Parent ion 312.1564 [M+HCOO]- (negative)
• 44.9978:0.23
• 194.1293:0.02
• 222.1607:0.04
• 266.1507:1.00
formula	C13H21N3O3
fragments	266.1507 C13H20N3O3-; 222.1607 C12H20N3O-; 44.9978 CHO2-
smiles	c1(N(CC)CCO)cc(C(C)(C)C)nc(C(=O)O)n1
instrument	Orbitrap ID-X
collision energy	stepped or merged NCE 15/20/60
